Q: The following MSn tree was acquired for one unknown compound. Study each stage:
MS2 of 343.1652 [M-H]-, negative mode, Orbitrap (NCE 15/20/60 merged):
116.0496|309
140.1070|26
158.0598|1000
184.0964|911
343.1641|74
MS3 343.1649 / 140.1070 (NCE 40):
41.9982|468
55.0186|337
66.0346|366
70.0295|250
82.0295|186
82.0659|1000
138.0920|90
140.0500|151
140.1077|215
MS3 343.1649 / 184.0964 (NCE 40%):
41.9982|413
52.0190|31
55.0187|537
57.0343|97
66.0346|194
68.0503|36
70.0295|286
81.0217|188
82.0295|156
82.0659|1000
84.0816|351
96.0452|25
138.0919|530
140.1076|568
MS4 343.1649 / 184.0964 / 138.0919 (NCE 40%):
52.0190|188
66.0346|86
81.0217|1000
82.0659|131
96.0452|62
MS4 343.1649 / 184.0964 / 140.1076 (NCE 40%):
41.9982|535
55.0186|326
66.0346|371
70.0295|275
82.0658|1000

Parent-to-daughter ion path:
C19H23N2O4-, minus C11H9NO3 gives C8H14NO-
Assigned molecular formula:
C19H24N2O4
Which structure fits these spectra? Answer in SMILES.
C(C)(C)CC(NC(=O)CCn1cc(C(C)=O)c2ccccc21)C(=O)O
